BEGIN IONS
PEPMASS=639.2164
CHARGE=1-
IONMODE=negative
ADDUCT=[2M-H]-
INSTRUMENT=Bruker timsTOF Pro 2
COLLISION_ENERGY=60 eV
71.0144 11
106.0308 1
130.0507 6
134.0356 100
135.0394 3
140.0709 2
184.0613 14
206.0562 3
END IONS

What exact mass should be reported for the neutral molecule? 320.1121. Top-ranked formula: C14H16N4O5. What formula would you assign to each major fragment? 184.0613 C8H10NO4-, 134.0356 C6H4N3O-, 130.0507 C5H8NO3-, 71.0144 C3H3O2-. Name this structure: 4-(3-{3-oxo-2H,3H-[1,2,4]triazolo[4,3-a]pyridin-2-yl}propanoyl)morpholine-3-carboxylic acid. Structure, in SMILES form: O=C(O)C1COCCN1C(=O)CCn1nc2ccccn2c1=O.
